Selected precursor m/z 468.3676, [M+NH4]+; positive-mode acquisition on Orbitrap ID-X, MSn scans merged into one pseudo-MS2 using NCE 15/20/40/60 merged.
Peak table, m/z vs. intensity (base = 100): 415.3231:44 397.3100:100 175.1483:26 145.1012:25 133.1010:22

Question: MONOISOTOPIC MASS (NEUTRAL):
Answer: 450.3345
Question: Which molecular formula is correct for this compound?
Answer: C27H46O5
Question: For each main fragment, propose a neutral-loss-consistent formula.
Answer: 397.3100 C27H41O2+, 175.1483 C13H19+, 145.1012 C11H13+, 133.1010 C10H13+
Question: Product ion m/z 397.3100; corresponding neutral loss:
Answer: H9NO3
Question: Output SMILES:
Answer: C1(O)CCC2(C)C(C1)C(CC)C(O)C1C2CC(O)C2(C)C(C(C)CC(C)C(=O)O)CCC12
